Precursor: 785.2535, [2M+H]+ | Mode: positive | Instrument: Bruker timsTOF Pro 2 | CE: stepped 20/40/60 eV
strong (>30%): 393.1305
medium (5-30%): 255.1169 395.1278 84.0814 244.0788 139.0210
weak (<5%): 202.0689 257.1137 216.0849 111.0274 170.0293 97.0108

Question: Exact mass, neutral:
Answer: 392.1228
Question: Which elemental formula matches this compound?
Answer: C19H24N2O3S2
Question: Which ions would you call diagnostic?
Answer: 84.0814 = tetrahydropyridinium (piperidine type)
Question: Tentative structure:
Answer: C1CCCN(S(=O)(=O)c2ccc(C)c(NC(=O)CCc3ccsc3)c2)C1
